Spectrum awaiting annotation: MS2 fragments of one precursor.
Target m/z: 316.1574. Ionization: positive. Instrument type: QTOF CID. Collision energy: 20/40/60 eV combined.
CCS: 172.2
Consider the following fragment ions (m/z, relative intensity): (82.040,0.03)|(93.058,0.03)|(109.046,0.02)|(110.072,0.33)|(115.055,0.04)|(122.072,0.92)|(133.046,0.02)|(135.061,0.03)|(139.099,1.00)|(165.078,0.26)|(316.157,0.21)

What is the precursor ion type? [M+H]+. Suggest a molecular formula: C16H18FN5O. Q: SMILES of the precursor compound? O=C(NCc1nnc2n1CCC2)NC1(c2cccc(F)c2)CC1. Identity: 3-[1-(3-fluorophenyl)cyclopropyl]-1-({5H,6H,7H-pyrrolo[2,1-c][1,2,4]triazol-3-yl}methyl)urea.
